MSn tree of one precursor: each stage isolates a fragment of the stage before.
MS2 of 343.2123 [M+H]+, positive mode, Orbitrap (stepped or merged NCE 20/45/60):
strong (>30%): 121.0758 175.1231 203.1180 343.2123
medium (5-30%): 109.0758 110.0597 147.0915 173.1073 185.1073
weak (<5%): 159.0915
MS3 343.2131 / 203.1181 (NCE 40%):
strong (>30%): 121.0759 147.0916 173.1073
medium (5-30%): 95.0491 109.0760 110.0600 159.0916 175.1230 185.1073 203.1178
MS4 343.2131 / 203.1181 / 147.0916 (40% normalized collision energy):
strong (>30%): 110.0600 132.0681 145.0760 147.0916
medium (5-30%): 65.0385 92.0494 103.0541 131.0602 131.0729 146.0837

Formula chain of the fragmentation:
C19H27N4O2+, minus C7H12N2O gives C12H15N2O+, minus C3H4O gives C9H11N2+
- What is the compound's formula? C19H26N4O2
- Deduced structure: Cc1ccc(N2CCC(C(=O)N3CCN(C4CC4)C(=O)C3)CC2)nc1
